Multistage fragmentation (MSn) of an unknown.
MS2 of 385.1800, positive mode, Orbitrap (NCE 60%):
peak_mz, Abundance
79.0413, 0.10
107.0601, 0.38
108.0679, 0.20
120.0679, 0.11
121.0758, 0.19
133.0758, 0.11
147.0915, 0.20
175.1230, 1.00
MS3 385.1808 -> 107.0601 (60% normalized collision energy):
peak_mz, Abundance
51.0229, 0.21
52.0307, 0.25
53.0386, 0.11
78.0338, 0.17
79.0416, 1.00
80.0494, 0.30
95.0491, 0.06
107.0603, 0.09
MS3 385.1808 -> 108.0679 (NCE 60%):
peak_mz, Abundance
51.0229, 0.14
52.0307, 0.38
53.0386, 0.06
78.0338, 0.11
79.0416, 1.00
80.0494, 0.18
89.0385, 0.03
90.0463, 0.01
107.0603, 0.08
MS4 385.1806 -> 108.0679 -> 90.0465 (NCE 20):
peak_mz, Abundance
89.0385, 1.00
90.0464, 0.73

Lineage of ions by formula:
C19H25N6OS+ -(C13H18N4OS)-> C6H7N2+
C19H25N6OS+ -(C13H17N4OS)-> C6H8N2+
Q: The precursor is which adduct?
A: [M+H]+
Q: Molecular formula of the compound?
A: C19H24N6OS
Q: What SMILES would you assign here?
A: CCc1cc(=O)n2nc(N(C)CC3CCN(c4ccncc4)CC3)sc2n1
